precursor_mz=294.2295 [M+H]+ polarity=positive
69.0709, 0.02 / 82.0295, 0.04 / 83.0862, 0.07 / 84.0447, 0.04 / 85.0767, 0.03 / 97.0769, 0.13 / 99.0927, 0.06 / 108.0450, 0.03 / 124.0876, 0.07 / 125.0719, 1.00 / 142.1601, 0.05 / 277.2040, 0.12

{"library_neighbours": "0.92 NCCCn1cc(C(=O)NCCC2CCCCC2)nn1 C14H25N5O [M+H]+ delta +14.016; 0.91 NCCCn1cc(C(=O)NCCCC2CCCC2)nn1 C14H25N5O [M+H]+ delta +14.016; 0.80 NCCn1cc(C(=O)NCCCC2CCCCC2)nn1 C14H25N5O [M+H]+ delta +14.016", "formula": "C15H27N5O", "smiles": "NCCCn1cc(C(=O)NCCCC2CCCCC2)nn1", "instrument": "Bruker timsTOF Pro 2", "collision_energy": "40 eV", "ccs": "194.7"}
